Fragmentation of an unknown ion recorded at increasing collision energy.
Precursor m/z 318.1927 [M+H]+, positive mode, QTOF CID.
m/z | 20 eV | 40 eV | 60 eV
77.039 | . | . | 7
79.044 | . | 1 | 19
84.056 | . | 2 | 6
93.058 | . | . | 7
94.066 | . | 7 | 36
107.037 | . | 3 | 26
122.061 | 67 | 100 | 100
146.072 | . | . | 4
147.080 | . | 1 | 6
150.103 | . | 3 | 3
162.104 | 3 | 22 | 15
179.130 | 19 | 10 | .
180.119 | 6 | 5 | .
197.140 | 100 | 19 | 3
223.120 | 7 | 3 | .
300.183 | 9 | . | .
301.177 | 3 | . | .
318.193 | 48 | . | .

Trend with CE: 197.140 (C9H17N4O+) dominant early, 122.061 (C7H8NO+) dominant late.
Fragments	197.140 C9H17N4O+, 179.130 C9H15N4+, 162.104 C9H12N3+, 122.061 C7H8NO+, 94.066 C6H8N+
Formula	C16H23N5O2
Smiles	CCc1[nH]ccc1C(=O)NCC1CC(c2nncn2C)CC1O
